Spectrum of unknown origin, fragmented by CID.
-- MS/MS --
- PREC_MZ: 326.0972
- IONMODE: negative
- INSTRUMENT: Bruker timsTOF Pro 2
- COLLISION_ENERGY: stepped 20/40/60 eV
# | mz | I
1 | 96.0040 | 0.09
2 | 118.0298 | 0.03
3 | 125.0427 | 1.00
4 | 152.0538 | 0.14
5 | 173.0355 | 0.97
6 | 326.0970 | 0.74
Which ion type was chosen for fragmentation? [M-H]-
MolecularFormula: C17H17N3O2S
Identify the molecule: 4-cyclopentyl-N-(3-oxo-2,3-dihydro-1H-isoindol-5-yl)-1,3-thiazole-5-carboxamide
Please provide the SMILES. O=C1NCc2ccc(NC(=O)c3scnc3C3CCCC3)cc21
